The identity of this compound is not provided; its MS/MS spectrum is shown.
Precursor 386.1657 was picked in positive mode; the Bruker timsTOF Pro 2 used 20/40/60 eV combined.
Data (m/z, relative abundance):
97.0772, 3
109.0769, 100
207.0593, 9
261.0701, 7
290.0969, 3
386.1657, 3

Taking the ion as [M+H]+, the neutral mass is 386.1657 - 1.0073 = 385.1584 Da.
Mass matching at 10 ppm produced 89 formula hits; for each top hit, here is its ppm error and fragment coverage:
C13H29Cl2N7S +0.5 ppm, 100%
C17H17F2N9 +2.4 ppm, 100%
C19H23N5O2S +3.1 ppm, 100%
C15H23N5O7 -3.4 ppm, 100%
Equal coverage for C19H23N5O2S and C17H17F2N9 in the MS/MS; the formula we report is C19H23N5O2S (+3.1 ppm, RDBE 11).
Observed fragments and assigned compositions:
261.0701 C13H13N2O2S+, loss of C6H11N3
207.0593 C10H11N2OS+, loss of C9H13N3O
109.0769 C6H9N2+, loss of C13H15N3O2S
Product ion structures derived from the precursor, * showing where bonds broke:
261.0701 *C(=O)CCn1cnc2sc3c(c2c1=O)CCCC3
207.0593 *n1cnc2sc3c(c2c1=O)CCCC3
109.0769 *Cc1cnn(C)c1C
This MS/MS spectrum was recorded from Cc1c(CNC(=O)CCn2cnc3sc4c(c3c2=O)CCCC4)cnn1C, which has the formula C19H23N5O2S.
